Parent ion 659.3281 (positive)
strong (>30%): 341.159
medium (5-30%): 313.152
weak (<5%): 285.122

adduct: [2M+Na]+
formula: C16H22N4O3
rdbe: 8
smiles: O=C(CC1CC1)NC1CC(C(=O)O)CC1n1cc(C2CC2)nn1
name: (3S,4R)-3-(4-cyclopropyl-1H-1,2,3-triazol-1-yl)-4-(2-cyclopropylacetamido)cyclopentane-1-carboxylic acid
instrument: Bruker timsTOF Pro 2
collision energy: stepped 20/40/60 eV
ccs: 251.9
